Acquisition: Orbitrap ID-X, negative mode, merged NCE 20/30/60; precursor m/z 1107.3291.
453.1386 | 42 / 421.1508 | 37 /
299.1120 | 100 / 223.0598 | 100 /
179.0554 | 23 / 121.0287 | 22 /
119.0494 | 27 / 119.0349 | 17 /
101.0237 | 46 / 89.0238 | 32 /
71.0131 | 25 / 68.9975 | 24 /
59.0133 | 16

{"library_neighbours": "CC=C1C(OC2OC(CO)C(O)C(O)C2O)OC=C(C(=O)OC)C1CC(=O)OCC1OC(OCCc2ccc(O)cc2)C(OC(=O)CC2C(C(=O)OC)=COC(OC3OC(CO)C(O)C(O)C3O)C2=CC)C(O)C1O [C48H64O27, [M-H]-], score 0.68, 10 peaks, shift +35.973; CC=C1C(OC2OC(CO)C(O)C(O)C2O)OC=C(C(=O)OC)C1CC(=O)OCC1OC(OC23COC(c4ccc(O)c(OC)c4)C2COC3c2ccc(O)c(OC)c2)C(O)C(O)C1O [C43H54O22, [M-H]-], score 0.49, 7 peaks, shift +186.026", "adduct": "[M+Cl]-", "neutral_mass": "1072.3635", "formula": "C48H64O27", "fragments": "299.1120 C14H19O7-; 101.0237 C4H5O3-; 89.0238 C3H5O3-", "diagnostic_ions": "59.0133 = acetate or sugar cross-ring ion", "class": "Saccharolipids", "np_class": "Terpenoids > Monoterpenoids", "smiles": "CC=C1C(OC2OC(CO)C(O)C(O)C2O)OC=C(C(=O)OC)C1CC(=O)OCC1OC(OCCc2ccc(OC(=O)CC3C(C(=O)OC)=COC(OC4OC(CO)C(O)C(O)C4O)C3=CC)cc2)C(O)C(O)C1O", "name": "GI-3", "main_family": "Oleaceae"}
